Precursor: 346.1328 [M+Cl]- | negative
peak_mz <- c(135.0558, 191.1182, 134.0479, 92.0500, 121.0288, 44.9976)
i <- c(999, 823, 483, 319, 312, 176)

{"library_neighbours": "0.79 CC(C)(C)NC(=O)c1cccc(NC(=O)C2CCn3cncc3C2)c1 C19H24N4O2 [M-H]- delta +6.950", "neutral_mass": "311.1634", "formula": "C18H21N3O2", "smiles": "CC(C)(C)N(NC(=O)Nc1ccccc1)C(=O)c1ccccc1", "name": "2-benzoyl-2-tert-butyl-N-phenylhydrazinecarboxamide", "instrument": "Orbitrap ID-X", "collision_energy": "NCE 60%"}
